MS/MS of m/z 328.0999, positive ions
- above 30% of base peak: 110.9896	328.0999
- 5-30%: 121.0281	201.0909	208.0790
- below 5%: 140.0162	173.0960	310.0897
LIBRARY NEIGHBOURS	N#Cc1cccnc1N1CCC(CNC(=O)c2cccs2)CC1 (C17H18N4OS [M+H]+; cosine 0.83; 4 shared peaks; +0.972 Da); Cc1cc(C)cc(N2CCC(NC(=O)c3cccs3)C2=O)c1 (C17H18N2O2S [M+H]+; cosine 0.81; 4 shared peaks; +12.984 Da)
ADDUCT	[M+H]+
CANDIDATE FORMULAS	C18H17NO3S (-0.9 ppm), C6H17F4N7S2 (+1.0 ppm), C10H21N3O5S2 (+1.1 ppm); 31 CHNOPSFCl formulas within 5 ppm
FORMULA	C18H17NO3S
PRECURSOR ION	C18H18NO3S+
SMILES	O=C1CC2(CCN(C(=O)c3cccs3)CC2)Oc2ccccc21
INSTRUMENT	Orbitrap ID-X
COLLISION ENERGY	NCE 20/30/60 merged
